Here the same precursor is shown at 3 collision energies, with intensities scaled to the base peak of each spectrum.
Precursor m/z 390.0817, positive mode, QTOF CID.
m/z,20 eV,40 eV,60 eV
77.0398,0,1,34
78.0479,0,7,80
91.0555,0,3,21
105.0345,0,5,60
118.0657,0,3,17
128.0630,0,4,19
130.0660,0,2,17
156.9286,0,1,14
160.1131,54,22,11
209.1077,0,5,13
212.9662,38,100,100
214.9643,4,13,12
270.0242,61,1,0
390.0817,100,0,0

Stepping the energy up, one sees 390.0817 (C18H21BrN3O2+) lose its lead to 212.9662 (C7H6BrN2O+).
{"adduct": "[M+H]+", "fragments": "270.0242 C10H13BrN3O+, 212.9662 C7H6BrN2O+, 160.1131 C11H14N+, 130.0660 C9H8N+, 128.0630 C10H8+, 118.0657 C8H8N+, 105.0345 C7H5O+, 91.0555 C7H7+", "formula": "C18H20BrN3O2", "smiles": "CC1CN(C(=O)c2[nH]nc(C3CC3)c2Br)CC(c2ccccc2)O1"}
